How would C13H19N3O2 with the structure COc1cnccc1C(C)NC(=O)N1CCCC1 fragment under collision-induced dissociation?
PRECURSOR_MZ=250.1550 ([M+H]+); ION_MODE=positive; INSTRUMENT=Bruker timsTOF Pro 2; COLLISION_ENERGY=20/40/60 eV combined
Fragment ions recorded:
(95.037,13) "C5H5NO+"
(108.047,12)
(110.061,6) "C6H8NO+"
(121.041,9)
(136.064,4) "C7H8N2O+"
(136.077,8) "C8H10NO+"
(147.056,5) "C8H7N2O+"
(164.059,17) "C8H8N2O2+"
(179.082,100) "C9H11N2O2+"
(218.130,7) "C12H16N3O+"
(250.156,57) "C13H20N3O2+"
